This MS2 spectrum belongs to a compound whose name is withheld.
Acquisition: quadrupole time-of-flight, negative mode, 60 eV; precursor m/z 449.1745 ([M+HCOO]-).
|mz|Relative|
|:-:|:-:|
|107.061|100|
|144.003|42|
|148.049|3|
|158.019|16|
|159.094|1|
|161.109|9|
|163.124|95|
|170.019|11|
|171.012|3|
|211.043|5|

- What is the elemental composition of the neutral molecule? C21H26ClFN4O
- Notes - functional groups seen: amide; aniline nitrogen; benzene ring; pyrrolidine; pyrazole; aryl fluoride; aryl chloride
- Elucidated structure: CC(C)Cn1ncc(C(=O)NC2CCN(c3ccc(Cl)c(F)c3)C2)c1C1CC1
